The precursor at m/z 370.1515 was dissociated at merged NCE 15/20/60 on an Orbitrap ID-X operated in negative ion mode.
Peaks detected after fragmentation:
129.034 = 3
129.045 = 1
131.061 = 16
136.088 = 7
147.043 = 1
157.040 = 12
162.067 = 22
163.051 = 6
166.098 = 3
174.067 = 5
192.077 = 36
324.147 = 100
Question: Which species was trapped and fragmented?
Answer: [M+HCOO]-
Question: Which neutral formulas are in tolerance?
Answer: C9H23N7O4S (+0.2 ppm), C17H19N5O2 (-1.8 ppm), C16H23NO6 (+2.3 ppm), C9H21ClFN9O (-2.7 ppm), C11H24ClN5O4 (+5.0 ppm); 16 CHNOPSFCl formulas within 5 ppm
Question: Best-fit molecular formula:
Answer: C17H19N5O2
Question: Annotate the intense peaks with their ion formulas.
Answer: 324.147 C17H18N5O2-; 192.077 C9H10N3O2-; 162.067 C8H8N3O-
Question: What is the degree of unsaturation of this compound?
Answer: 11
Question: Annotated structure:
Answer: C1CC(c2cc(NC(=O)Cc3ccc4cn[nH]c4c3)n[nH]2)CCO1
